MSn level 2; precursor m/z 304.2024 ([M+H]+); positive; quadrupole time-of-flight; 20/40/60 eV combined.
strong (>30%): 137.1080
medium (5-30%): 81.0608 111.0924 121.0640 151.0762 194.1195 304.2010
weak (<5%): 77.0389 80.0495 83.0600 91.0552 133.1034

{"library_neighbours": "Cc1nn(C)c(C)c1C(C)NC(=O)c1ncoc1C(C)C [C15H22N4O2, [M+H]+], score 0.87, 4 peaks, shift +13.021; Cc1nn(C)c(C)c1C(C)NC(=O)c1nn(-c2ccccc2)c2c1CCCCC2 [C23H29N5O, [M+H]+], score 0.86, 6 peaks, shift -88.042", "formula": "C17H25N3O2", "fragments": "151.0762 C9H11O2+; 137.1080 C8H13N2+; 111.0924 C6H11N2+", "smiles": "COc1ccc(OC)c(CNC(C)c2c(C)nn(C)c2C)c1", "name": "[(2,5-dimethoxyphenyl)methyl][1-(1,3,5-trimethyl-1H-pyrazol-4-yl)ethyl]amine"}
